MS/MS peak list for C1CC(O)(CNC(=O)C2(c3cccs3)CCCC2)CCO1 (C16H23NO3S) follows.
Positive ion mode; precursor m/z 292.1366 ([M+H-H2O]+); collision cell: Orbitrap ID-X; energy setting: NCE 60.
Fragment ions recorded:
(43.0178, 26) C2H3O+
(67.0539, 471) C5H7+
(69.0695, 69) C5H9+
(79.0539, 37) C6H7+
(85.0102, 32) C4H5S+
(97.0103, 825) C5H5S+
(97.0645, 157) C6H9O+
(134.9783, 32)
(151.0576, 999) C9H11S+
